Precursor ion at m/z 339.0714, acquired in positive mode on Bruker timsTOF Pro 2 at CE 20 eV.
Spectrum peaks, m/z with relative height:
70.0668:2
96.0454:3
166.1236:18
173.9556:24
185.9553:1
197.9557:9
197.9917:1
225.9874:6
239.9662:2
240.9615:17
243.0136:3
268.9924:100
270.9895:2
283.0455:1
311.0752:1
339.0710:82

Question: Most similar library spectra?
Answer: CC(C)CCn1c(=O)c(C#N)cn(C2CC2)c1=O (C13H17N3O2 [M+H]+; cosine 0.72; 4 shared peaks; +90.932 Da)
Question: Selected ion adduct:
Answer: [M+H]+
Question: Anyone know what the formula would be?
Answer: C15H19BrN2O2
Question: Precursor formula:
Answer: C15H20BrN2O2+
Question: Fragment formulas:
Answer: 268.9924 C10H10BrN2O2+, 240.9615 C8H6BrN2O2+, 225.9874 C9H9BrNO+, 197.9557 C7H5BrNO+, 173.9556 C5H5BrNO+, 166.1236 C10H16NO+
Question: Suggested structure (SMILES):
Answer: CC(C(=O)N1CCC(Oc2cncc(Br)c2)C1)C1CC1
Question: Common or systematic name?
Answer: 1-{3-[(5-bromopyridin-3-yl)oxy]pyrrolidin-1-yl}-2-cyclopropylpropan-1-one
